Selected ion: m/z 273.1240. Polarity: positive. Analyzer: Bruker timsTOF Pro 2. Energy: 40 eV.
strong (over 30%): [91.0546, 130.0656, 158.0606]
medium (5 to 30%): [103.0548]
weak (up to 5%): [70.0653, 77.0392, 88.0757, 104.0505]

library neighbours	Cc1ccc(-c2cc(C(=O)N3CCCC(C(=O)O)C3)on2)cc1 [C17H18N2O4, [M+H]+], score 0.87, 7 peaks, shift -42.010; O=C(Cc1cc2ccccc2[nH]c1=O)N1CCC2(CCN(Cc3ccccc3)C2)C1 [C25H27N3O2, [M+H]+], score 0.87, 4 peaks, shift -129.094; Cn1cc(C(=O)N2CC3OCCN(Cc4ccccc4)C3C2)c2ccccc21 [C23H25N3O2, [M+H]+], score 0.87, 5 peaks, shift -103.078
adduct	[M+H]+
candidate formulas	C15H16N2O3 (+2.3 ppm), C13H21O4P (-3.8 ppm), C15H19ClF2 (+8.8 ppm), C10H22F2N2S2 (-9.3 ppm); 27 CHNOPSFCl formulas within 10 ppm
formula	C15H16N2O3
diagnostic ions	77.0392 = phenyl
smiles	Cc1ccc(-c2cc(C(=O)N3CCC(O)C3)on2)cc1
